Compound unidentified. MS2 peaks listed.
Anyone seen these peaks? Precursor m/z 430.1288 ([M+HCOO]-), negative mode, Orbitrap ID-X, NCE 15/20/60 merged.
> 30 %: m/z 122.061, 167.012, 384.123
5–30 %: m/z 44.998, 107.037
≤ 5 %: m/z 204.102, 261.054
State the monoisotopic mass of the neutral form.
385.1306
State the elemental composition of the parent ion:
C20H21ClN5O4-
What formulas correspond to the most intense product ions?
384.123 C19H19ClN5O2-, 261.054 C12H10ClN4O-, 122.061 C7H8NO-
The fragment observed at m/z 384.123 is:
C19H19ClN5O2-
Precursor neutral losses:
CH2O2 (formic acid from the adduct) to 384.123
What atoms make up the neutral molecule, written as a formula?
C19H20ClN5O2
Double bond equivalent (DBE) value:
12
Please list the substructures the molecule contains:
amide; methoxy; aniline nitrogen; benzene ring; pyridine; piperidine; aryl chloride
What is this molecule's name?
1-{8-CHLORO-[1,2,4]TRIAZOLO[4,3-A]PYRIDIN-3-YL}-N-(3-METHOXYPHENYL)PIPERIDINE-4-CARBOXAMIDE
Report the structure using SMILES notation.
COc1cccc(NC(=O)C2CCN(c3nnc4c(Cl)cccn34)CC2)c1
